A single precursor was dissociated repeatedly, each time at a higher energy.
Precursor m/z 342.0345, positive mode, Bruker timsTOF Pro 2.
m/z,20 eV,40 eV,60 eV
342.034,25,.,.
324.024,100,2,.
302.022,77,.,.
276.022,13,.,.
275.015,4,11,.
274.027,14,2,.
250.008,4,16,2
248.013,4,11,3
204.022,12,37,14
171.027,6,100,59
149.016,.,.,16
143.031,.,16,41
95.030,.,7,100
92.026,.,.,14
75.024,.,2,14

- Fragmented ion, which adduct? [M+H]+
- What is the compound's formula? C15H10ClF2NO4
- Name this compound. 2-chloro-5-[3-(difluoromethoxy)benzamido]benzoic acid
- Candidate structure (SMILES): O=C(Nc1ccc(Cl)c(C(=O)O)c1)c1cccc(OC(F)F)c1
